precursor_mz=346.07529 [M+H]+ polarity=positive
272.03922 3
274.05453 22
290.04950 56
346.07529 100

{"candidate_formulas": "C17H13ClFN3O2 (-0.1 ppm), C19H17Cl2NO (-2.0 ppm), C12H16ClF4N3S (-2.7 ppm); 44 CHNOPSFCl formulas within 5 ppm", "formula": "C17H13ClFN3O2", "fragments": "290.04950 C14H10ClFN3O+; 274.05453 C14H10ClFN3+; 272.03922 C14H8ClFN3+", "smiles": "c1cccc2c(Nc3ccc(F)c(Cl)c3)nc(C(=O)OCC)nc12", "instrument": "Orbitrap ID-X", "collision_energy": "NCE 20"}
